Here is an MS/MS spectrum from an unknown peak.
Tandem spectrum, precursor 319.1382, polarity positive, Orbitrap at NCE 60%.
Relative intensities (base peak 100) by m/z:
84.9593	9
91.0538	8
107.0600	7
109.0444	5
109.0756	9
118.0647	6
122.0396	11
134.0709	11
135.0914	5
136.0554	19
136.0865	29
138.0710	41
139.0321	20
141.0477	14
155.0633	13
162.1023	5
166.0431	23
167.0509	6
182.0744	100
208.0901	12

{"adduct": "[M+H]+", "formula": "C16H19FN4S", "groups": "aniline nitrogen; thioether; benzene ring; piperazine; pyrimidine; aryl fluoride", "smiles": "CSc1ncc(C)c(N2CCN(c3ccc(F)cc3)CC2)n1"}
